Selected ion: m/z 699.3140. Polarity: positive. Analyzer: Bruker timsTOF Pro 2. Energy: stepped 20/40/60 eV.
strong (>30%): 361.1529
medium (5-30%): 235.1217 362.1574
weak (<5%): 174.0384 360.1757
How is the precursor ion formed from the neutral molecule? [2M+Na]+. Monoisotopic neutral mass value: 338.1630. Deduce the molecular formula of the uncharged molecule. C20H22N2O3. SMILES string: Cc1ccccc1CN(Cc1ccccn1)C(=O)C1CC(C(=O)O)C1.
